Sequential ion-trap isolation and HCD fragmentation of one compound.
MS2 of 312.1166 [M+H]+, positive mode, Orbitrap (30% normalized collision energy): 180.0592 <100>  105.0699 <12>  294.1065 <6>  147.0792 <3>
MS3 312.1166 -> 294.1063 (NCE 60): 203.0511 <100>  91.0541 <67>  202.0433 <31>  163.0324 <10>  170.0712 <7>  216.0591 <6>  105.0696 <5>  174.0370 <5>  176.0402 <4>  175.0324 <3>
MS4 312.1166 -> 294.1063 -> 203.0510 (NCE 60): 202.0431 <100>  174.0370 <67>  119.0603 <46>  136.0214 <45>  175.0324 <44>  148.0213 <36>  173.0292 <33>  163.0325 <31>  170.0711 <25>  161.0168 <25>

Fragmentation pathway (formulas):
C17H18N3OS+ -(H2O)-> C17H16N3S+ -(C7H7)-> C10H9N3S+
Formula	C17H17N3OS
Smiles	Cc1sc(-c2ccn[nH]2)cc1NC(=O)CCc1ccccc1
Name	N-[2-METHYL-5-(1H-PYRAZOL-5-YL)THIOPHEN-3-YL]-3-PHENYLPROPANAMIDE
